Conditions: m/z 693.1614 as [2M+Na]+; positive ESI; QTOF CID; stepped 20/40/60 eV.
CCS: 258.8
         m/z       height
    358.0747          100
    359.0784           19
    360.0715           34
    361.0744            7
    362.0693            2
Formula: C16H18ClN3OS
Fragments: 358.0747 C16H18ClN3NaOS+
